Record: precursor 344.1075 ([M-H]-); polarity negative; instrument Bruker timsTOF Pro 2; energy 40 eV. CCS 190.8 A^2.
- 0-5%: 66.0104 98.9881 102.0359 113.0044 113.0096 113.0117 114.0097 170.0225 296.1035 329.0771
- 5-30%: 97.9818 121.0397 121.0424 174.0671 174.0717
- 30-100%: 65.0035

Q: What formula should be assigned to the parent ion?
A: C17H18N3O3S-
Q: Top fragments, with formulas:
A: 174.0671 C9H8N3O-; 121.0397 C6H5N2O-; 65.0035 C4HO-
Q: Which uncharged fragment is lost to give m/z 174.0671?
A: C8H10O2S
Q: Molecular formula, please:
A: C17H19N3O3S
Q: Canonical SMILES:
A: c1(C(=O)NC2CCN(C(=O)c3ccncc3)CC2)ccc(SC)o1
